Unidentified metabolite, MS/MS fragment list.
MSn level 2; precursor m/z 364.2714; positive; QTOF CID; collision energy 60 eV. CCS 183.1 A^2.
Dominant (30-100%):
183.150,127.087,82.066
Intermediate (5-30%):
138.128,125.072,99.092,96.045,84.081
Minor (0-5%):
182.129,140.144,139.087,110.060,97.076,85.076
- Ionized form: [M+H]+
- Top-ranked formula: C19H33N5O2
- In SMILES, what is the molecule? Cc1cc(CN2CCN(C(=O)NCC3CCN(CC(C)C)C3)CC2)on1
